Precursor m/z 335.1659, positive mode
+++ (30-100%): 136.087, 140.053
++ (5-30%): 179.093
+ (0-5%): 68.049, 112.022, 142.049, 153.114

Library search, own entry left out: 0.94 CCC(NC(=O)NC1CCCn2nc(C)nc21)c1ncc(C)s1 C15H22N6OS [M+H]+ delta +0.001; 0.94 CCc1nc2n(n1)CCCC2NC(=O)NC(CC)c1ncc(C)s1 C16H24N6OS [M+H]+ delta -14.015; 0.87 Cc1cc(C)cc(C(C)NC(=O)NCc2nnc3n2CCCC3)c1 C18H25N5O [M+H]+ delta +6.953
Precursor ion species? [M+H]+
Formula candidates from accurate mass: C10H17F3N10 (-1.1 ppm), C15H28ClN2O2P (+2.8 ppm), C15H22N6OS (+3.1 ppm), C17H28F2S2 (-4.3 ppm), C14H24ClFN4O2 (+4.3 ppm); 42 CHNOPSFCl formulas within 10 ppm
Neutral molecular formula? C15H22N6OS
Precursor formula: C15H23N6OS+
Give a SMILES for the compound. CCC(NC(=O)NC1CCCn2nc(C)nc21)c1nc(C)cs1
MS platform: Bruker timsTOF Pro 2
Collision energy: 40 eV
Collision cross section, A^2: 178.7
